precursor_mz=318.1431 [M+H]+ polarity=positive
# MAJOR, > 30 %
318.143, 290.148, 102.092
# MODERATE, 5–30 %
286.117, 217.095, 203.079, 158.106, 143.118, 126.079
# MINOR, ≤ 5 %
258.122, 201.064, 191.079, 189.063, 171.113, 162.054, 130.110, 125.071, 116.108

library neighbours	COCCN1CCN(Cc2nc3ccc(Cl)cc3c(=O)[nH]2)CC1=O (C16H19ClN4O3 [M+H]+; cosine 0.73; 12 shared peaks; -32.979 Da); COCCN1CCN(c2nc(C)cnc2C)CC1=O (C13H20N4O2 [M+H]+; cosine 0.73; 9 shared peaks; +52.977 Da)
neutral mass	317.1351
formula	C14H18F3N3O2
fragments	290.148 C13H19F3N3O+; 286.117 C13H15F3N3O+; 203.079 C9H10F3N2+; 126.079 C6H10N2O+; 102.092 C5H12NO+
smiles	COCCN1CCN(Cc2ncccc2C(F)(F)F)CC1=O
instrument	Bruker timsTOF Pro 2
collision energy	20 eV
ccs	168.6
